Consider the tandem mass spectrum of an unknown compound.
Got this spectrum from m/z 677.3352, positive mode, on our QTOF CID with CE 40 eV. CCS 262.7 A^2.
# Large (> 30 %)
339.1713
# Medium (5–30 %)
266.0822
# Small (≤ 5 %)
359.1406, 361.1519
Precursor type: [2M+H]+. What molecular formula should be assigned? C20H22N2O3. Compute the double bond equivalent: 11. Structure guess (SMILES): c1cc(NC(=O)C2Cc3ccccc3O2)ccc1C(=O)N(CC)CC.
